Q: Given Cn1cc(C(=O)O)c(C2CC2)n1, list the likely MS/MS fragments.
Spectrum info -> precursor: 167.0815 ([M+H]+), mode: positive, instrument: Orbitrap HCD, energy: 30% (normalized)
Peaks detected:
 mass/charge           RA
     80.0492           25
     83.0601            8
     93.0446            7
     94.0650           34
     95.0602           11
     96.0680            7
    108.0443           15
    121.0760           81
    139.0502           29
    139.0866            7
    149.0710          100
    167.0818            9
